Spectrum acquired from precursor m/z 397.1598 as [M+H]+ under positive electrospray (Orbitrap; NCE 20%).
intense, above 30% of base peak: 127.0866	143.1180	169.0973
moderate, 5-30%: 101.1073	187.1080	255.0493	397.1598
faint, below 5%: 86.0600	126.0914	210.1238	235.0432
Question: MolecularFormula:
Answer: C17H19F3N6O2
Question: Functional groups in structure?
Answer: amide; urea; pyridine; piperazine; pyrazole; trifluoromethyl
Question: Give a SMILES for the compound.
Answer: CC(=O)N1CCN(C(=O)Nc2ccn(-c3ncccc3C(F)(F)F)n2)C(C)C1
